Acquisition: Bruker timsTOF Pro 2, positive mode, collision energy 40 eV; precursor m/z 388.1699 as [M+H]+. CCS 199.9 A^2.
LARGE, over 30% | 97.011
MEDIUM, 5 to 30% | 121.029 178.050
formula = C20H25N3O3S
smiles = NC(=O)COc1ccc(C(=O)NCC2CCN(Cc3cccs3)CC2)cc1
